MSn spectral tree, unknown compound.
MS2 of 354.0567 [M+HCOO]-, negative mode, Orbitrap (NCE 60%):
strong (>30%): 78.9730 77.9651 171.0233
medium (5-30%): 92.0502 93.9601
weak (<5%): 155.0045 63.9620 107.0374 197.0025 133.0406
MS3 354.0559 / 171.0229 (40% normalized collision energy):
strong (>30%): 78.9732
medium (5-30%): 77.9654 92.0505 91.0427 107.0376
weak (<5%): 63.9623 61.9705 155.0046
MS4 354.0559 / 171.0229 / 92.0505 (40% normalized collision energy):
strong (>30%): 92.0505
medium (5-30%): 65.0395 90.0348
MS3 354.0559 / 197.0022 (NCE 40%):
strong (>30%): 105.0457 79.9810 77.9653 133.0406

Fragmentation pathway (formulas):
C14H13FN3O5S-, minus C8H6FNO3 gives C6H7N2O2S-, minus HNO2S gives C6H6N-
C14H13FN3O5S-, minus C7H8FNO2 gives C7H5N2O3S-
Q: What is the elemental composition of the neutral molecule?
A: C13H12FN3O3S
Q: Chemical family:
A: Benzenesulfonamides
Q: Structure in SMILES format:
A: NS(=O)(=O)c1ccc(NC(=O)Nc2ccc(F)cc2)cc1
